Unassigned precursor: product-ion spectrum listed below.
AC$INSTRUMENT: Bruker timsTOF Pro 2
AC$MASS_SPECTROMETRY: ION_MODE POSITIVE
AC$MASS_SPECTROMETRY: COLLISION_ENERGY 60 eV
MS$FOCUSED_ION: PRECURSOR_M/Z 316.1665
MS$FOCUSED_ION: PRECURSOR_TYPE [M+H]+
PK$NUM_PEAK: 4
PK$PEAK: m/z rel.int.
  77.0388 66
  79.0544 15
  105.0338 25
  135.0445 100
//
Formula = C17H21N3O3
Smiles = O1COc2cc(CN(CC)C(=O)Cn3nc(C)cc3C)ccc21
